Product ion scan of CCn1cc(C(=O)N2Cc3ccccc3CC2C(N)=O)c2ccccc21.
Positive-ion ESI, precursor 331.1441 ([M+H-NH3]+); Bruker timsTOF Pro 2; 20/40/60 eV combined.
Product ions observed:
strong (>30%): 172.076 [C11H10NO+]
medium (5-30%): 144.045 [C9H6NO+] 116.050 [C8H6N+]
weak (<5%): 129.058 [C9H7N+] 144.081 [C10H10N+] 157.054 [C10H7NO+] 89.039 [C7H5+] 331.144 [C21H19N2O2+]
